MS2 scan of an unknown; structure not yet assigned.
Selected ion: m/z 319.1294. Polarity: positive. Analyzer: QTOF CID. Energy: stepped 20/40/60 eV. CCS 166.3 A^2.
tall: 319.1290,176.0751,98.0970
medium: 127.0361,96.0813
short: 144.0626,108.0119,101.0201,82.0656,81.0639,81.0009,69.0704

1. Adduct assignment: [M+H]+
2. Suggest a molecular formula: C14H20F2N2O2S
3. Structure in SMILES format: CC1CN(S(C)(=O)=O)CCC1NCc1cccc(F)c1F
